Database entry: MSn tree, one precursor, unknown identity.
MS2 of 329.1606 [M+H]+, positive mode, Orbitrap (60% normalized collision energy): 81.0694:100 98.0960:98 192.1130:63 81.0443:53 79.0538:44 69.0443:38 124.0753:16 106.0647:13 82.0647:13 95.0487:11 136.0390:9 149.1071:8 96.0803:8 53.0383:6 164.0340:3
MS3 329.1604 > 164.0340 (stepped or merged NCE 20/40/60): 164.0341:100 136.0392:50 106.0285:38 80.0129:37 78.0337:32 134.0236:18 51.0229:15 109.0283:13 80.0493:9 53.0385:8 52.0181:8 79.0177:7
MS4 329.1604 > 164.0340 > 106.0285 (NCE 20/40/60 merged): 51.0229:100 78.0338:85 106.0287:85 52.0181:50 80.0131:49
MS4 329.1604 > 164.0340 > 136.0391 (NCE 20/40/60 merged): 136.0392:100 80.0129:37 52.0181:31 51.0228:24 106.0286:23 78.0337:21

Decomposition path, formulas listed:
C17H21N4O3+ -(C9H15N3)-> C8H6NO3+ -(C2H2O2)-> C6H4NO+
C17H21N4O3+ -(C9H15N3)-> C8H6NO3+ -(CO)-> C7H6NO2+
What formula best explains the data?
C17H20N4O3
Write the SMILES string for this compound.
O=C(Nc1ccc2c(c1)OCO2)N1CCC(Cn2cccn2)CC1
